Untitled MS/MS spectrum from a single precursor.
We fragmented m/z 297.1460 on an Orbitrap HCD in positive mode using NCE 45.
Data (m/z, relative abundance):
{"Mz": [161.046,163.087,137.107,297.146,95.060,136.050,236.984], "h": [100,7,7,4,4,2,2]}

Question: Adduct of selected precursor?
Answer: [M+H]+
Question: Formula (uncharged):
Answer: C15H16N6O
Question: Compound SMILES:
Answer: c1(NC(=O)c2c3c(nn2C)CCCC3)ccc2ncnn2c1
